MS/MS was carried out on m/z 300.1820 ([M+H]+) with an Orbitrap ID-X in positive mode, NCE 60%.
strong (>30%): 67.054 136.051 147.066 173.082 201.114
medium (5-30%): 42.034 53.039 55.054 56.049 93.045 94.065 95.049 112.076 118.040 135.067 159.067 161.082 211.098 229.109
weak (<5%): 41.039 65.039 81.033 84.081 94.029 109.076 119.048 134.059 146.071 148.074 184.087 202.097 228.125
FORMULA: C16H21N5O
SMILES: O=C(NCC1CC1)C1CCCN(c2ncnc3[nH]ccc23)C1
